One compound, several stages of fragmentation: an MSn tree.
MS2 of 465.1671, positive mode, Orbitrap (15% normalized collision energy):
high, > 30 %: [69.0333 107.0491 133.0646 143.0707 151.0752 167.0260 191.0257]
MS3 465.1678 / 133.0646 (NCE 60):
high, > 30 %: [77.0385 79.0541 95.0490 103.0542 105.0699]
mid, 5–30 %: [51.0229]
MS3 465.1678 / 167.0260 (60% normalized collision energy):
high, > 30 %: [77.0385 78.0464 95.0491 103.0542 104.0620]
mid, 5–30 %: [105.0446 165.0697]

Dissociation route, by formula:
C24H30ClO7+, minus C15H21ClO6 gives C9H9O+
C24H30ClO7+, minus C15H22O6 gives C9H8ClO+
Adduct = [M+H]+
Formula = C24H29ClO7
Class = Benzenoids / Benzene and substituted derivatives
Smiles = c1cc(C2OC(CO)C(O)C(O)C2O)cc(Cc2ccc(OCCOC3CC3)cc2)c1Cl
Name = Bexagliflozin
